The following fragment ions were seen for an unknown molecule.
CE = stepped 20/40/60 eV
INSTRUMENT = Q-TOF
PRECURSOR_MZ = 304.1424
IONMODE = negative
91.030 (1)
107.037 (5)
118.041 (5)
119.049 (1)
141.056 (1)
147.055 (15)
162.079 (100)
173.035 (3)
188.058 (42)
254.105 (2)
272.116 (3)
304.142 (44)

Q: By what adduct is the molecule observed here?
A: [M-H]-
Q: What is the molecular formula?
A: C14H19N5O3
Q: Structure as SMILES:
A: COC(=O)CCCCC(=O)Nc1cc(-c2nccn2C)n[nH]1
